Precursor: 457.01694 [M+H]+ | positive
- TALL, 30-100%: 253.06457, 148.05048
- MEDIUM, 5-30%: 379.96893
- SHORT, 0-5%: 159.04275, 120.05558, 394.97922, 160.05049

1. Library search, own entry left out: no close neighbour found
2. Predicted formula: C16H14FIN4O3
3. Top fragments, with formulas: 379.96893 C14H8FIN3O+; 159.04275 C8H5N3O+; 148.05048 C7H6N3O+
4. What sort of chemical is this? Organoheterocyclic compounds / Imidazopyridines
5. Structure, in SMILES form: c1cc(C(=O)NOCCO)c(Nc2ccc(I)cc2F)n2cncc12
6. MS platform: Orbitrap ID-X
7. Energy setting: NCE 30%
